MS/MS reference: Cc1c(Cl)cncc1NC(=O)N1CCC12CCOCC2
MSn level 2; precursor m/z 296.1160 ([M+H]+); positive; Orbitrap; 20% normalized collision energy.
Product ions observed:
67.0542 32 C5H7+
81.0698 73 C6H9+
93.0697 137 C7H9+
111.0803 33 C7H11O+
143.0370 125 C6H8ClN2+
150.0661 566 C7H8N3O+
162.0661 547 C8H8N3O+
169.0163 793 C7H6ClN2O+
186.0428 128 C7H9ClN3O+
198.0428 214 C8H9ClN3O+
230.1289 161 C13H16N3O+
231.1128 557 C13H15N2O2+
232.1079 27 C12H14N3O2+
242.1292 24 C14H16N3O+
260.1392 999 C14H18N3O2+
296.1161 94 C14H19ClN3O2+
